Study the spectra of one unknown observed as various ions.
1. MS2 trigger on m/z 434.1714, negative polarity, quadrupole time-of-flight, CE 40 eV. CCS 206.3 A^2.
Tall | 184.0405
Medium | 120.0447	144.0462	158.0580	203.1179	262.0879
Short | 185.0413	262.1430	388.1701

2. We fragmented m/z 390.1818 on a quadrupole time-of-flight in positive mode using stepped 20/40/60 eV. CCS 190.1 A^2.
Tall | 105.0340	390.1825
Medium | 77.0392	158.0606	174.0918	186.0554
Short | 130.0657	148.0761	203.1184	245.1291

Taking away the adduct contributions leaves 389.1732 from 434.1714 as [M+HCOO]-, 389.1745 from 390.1818 as [M+H]+.
Formula: C23H23N3O3
Fragments: from the [M+H]+ precursor, 186.0554 C11H8NO2+; 174.0918 C11H12NO+; 158.0606 C10H8NO+; 105.0340 C7H5O+; 77.0392 C6H5+
Name: 1-[2-(4-benzoyl-1,4-diazepan-1-yl)-2-oxoethyl]-1,4-dihydroquinolin-4-one
Smiles: O=C(Cn1ccc(=O)c2ccccc21)N1CCCN(C(=O)c2ccccc2)CC1
